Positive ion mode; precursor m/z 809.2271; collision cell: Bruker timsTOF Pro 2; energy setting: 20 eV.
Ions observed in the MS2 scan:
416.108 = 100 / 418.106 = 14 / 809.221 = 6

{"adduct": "[2M+Na]+", "formula": "C18H23N3O3S2", "precursor_ion": "C36H46N6NaO6S4+"}
